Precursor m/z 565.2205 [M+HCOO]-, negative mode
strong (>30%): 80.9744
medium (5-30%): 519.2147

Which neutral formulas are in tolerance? C23H41F4O2PS2 (+0.2 ppm), C28H37ClO7 (-0.9 ppm), C28H41O3PS2 (-2.3 ppm), C28H33N4O4P (-3.2 ppm), C16H34ClF5N6O5 (+4.5 ppm); 173 CHNOPSFCl formulas within 5 ppm
Elemental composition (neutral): C28H37ClO7
Into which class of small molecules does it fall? Lipids and lipid-like molecules > Steroids and steroid derivatives > Pregnane steroids
Name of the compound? Beclomethasone dipropionate
Output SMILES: CCC(=O)OCC(=O)C1(OC(=O)CC)C(C)CC2C3CCC4=CC(=O)C=CC4(C)C3(Cl)C(O)CC21C
Instrument: Orbitrap ID-X
Collision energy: NCE 15
